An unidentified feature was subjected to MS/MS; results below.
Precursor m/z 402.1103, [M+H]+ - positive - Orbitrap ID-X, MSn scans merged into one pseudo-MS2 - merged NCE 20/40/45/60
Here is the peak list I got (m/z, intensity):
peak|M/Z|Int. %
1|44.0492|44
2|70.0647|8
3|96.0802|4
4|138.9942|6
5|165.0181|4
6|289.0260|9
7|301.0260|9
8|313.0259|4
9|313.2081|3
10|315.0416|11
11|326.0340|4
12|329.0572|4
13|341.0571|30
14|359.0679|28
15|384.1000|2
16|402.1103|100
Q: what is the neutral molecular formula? C21H20ClNO5
State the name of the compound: riviciclib
Tentative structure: CN1CCC(c2c(O)cc(O)c3c(=O)cc(-c4ccccc4Cl)oc23)C1CO
